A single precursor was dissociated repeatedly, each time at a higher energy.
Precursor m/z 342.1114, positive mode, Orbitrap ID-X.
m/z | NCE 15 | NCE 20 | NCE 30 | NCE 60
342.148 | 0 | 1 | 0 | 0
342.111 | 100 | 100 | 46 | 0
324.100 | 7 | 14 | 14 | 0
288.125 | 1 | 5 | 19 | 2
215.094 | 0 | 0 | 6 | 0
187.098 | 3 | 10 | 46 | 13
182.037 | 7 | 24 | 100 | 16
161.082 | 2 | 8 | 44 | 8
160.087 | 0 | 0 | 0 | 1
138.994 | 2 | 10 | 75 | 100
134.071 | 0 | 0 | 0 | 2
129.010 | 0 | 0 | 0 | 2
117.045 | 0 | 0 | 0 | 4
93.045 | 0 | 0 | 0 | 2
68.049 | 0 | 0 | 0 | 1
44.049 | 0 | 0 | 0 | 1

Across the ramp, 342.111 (C17H17ClN5O+) is the base peak at the low end and 138.994 (C7H4ClO+) at the high end.
Determine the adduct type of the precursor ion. [M+H]+. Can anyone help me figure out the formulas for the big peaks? 324.100 C17H15ClN5+; 288.125 C17H14N5+; 187.098 C10H11N4+; 182.037 C9H9ClNO+; 161.082 C8H9N4+; 138.994 C7H4ClO+. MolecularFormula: C17H16ClN5O. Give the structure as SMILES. O=C(NCCNc1cc(-n2cccc2)ncn1)c1ccccc1Cl.
